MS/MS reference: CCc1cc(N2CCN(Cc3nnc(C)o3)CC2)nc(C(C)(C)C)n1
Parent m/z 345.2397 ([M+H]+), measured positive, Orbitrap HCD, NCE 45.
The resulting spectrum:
mz:
82.065 97.076 166.097 180.150 192.150 206.165 208.108 218.165 232.181 261.207 345.239
Int.:
16 3 12 33 5 87 3 4 23 100 36
assignment:
[C5H8N+] [C5H9N2+] [C8H12N3O+] [C10H18N3+] [C11H18N3+] [C12H20N3+] - [C13H20N3+] [C14H22N3+] [C15H25N4+] [C18H29N6O+]
